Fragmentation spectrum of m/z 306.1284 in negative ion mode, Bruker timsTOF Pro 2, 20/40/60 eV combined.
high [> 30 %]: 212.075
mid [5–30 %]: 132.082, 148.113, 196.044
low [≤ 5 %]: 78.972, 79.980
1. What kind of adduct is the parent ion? [M-H]-
2. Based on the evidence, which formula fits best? C15H21N3O2S
3. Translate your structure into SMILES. CC(NS(=O)(=O)c1ccc(C(C)(C)C)cc1)c1cc[nH]n1
